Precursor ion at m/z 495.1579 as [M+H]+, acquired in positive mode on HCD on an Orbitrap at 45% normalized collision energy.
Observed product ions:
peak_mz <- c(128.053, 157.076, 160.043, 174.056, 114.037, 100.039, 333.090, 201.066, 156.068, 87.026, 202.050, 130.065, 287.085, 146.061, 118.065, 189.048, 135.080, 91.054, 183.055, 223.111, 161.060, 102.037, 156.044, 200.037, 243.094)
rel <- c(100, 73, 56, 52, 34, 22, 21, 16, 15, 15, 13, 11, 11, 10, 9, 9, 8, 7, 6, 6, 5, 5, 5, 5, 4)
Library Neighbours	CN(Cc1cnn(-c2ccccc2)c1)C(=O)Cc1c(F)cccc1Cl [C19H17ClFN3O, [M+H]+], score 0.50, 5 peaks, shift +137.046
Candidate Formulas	C20H27N6O5PS (+1.0 ppm), C26H26N2O6S (-1.1 ppm), C20H29Cl2FN4O5 (+1.5 ppm); 216 CHNOPSFCl formulas within 5 ppm
Formula	C26H26N2O6S
Fragments	174.056 C10H8NO2+; 160.043 C6H10NO2S+; 157.076 C10H9N2+; 128.053 C6H10NS+; 114.037 C5H8NS+
Name	Carindacillin
Smiles	CC1(C)SC2C(NC(=O)C(C(=O)Oc3ccc4c(c3)CCC4)c3ccccc3)C(=O)N2C1C(=O)O
